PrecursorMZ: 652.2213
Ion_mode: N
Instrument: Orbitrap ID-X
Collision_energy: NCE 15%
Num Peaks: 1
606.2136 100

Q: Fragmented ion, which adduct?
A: [M+HCOO]-
Q: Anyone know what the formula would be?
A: C32H32F3N5O2S
Q: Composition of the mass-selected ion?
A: C33H33F3N5O4S-
Q: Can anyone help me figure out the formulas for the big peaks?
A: 606.2136 C32H31F3N5O2S-
Q: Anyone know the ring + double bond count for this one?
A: 18
Q: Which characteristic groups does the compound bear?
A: amide, tertiary amine, benzene ring, pyridine, piperazine, thiophene, trifluoromethyl
Q: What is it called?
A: ALW-II-41-27
Q: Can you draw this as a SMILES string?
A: CCN1CCN(Cc2ccc(NC(=O)c3ccc(C)c(NC(=O)c4cncc(-c5cccs5)c4)c3)cc2C(F)(F)F)CC1
